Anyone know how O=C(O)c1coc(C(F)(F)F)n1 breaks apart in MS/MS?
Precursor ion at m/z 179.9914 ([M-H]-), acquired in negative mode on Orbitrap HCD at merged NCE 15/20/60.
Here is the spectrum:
strong (>30%): 136.0008 68.9952
medium (5-30%): 65.9980 179.9911
weak (<5%): 108.9902
